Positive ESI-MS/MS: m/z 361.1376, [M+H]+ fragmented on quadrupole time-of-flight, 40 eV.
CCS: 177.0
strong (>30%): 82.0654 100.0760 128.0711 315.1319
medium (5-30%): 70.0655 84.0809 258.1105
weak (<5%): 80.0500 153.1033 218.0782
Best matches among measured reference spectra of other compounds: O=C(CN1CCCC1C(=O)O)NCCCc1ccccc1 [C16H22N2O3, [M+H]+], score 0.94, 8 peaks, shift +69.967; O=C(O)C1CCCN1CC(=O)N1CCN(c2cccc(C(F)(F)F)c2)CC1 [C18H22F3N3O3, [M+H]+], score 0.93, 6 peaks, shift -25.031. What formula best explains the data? C16H19F3N2O4. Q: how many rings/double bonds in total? 7. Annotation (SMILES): O=C(CN1CCCC1C(=O)O)NCCOc1ccc(C(F)(F)F)cc1. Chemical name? 1-[({2-[4-(trifluoromethyl)phenoxy]ethyl}carbamoyl)methyl]pyrrolidine-2-carboxylic acid.
